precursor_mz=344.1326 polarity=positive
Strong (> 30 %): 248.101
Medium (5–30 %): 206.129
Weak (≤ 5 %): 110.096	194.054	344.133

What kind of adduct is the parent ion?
[M+H]+
Which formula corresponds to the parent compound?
C14H16F3N5O2
Peak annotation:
248.101 C10H13F3N3O+; 206.129 C11H16N3O+; 110.096 C7H12N+
Can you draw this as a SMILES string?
FC(F)(F)c1nnc(CN2CCCC(COc3ncccn3)C2)o1
Instrument:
Orbitrap ID-X
Which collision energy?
20% (normalized)
